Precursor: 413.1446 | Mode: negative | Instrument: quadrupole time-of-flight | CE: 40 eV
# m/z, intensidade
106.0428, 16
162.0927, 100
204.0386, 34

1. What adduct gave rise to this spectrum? [M+HCOO]-
2. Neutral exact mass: 368.1460
3. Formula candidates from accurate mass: C17H19F3N4O2 (+1.1 ppm), C15H30ClN2O2PS (+2.7 ppm), C15H24N6OS2 (+3.0 ppm); 87 CHNOPSFCl formulas within 10 ppm
4. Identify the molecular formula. C17H19F3N4O2
5. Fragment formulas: 204.0386 C7H5F3N3O-; 162.0927 C10H12NO-
6. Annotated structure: Cn1cc(CNC(=O)N2Cc3ccccc3OC(C)C2)c(C(F)(F)F)n1
